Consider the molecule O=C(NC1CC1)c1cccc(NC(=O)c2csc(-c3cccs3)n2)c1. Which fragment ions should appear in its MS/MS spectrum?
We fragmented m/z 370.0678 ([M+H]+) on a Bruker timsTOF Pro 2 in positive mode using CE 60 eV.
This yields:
122.0065 100
193.9736 70
165.9789 29
126.9677 22
283.0003 17
252.0353 17
148.0222 12
121.0112 11
